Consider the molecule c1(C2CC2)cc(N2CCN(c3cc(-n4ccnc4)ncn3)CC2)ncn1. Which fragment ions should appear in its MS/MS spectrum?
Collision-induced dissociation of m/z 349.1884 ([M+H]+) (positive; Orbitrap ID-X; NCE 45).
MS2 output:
mz,intensity
214.1090,100
162.1026,76
188.0932,55
349.1883,54
188.1179,14
85.0521,9
135.0916,3
288.1238,3
